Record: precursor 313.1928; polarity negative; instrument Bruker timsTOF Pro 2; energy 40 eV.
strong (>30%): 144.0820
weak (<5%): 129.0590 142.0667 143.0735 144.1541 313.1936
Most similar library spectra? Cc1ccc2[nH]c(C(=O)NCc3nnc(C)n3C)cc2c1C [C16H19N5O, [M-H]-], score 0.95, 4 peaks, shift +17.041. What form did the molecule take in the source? [M-H]-. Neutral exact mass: 314.1994. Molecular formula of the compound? C19H26N2O2. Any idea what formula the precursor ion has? C19H25N2O2-. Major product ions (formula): 144.0820 C10H10N-, 143.0735 C10H9N-. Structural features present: amide, benzene ring, indole. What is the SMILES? Cc1ccc2[nH]c(C(=O)NCCCC3CCCCO3)cc2c1C.
